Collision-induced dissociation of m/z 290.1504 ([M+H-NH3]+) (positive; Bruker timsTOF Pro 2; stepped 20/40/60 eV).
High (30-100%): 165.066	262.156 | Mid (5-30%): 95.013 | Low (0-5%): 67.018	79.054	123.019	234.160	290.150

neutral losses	CO (carbon monoxide) to 262.156
formula	C15H22N4O3
rdbe	7
groups	amide
smiles	CCCn1nc(C(=O)N(C)C2(C(N)=O)CCCC2)ccc1=O
